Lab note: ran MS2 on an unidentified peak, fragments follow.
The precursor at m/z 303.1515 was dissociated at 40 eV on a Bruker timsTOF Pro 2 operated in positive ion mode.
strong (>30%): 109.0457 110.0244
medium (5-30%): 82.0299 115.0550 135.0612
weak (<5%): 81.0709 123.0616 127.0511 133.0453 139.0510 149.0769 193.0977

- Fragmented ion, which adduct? [M+H]+
- Which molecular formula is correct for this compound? C17H19FN2O2
- Resolved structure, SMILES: Cc1cc(C(=O)N2CCCCC2Cc2ccc(F)cc2)on1
- Record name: 2-[(4-fluorophenyl)methyl]-1-(3-methyl-1,2-oxazole-5-carbonyl)piperidine
